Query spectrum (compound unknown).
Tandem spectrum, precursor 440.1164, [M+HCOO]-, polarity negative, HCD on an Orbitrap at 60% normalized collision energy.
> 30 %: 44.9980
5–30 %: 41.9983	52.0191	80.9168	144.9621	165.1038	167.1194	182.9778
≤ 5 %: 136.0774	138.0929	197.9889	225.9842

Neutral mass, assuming [M+HCOO]-: 440.1164 - 44.9982 = 395.1182 Da.
Of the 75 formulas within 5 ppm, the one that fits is C19H23Cl2N3O2 (+3.7 ppm, RDBE 9).
My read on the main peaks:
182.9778 C9H5Cl2-, loss of C11H19N3O4
167.1194 C9H15N2O-, loss of C11H9Cl2NO3
144.9621 C6H3Cl2-, loss of C14H21N3O4
52.0191 C3H2N-, loss of C17H22Cl2N2O4
41.9983 CNO-, loss of C19H24Cl2N2O3; cyanate
Assigned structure O=C1CC(C2CCCCN2C(=O)NC2CCc3c2ccc(Cl)c3Cl)CN1; molecular formula C19H23Cl2N3O2.
Stereochemical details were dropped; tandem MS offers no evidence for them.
